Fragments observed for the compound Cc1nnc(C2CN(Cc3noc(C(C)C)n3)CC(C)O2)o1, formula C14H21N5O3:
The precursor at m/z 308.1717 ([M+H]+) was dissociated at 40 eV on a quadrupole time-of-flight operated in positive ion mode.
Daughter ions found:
112.076 : 100 [C6H10NO+], 111.056 : 32 [C5H7N2O+], 196.109 : 27 [C9H14N3O2+], 84.081 : 6 [C5H10N+], 99.056 : 4 [C4H7N2O+], 140.071 : 3 [C7H10NO2+]
CCS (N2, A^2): 170.3
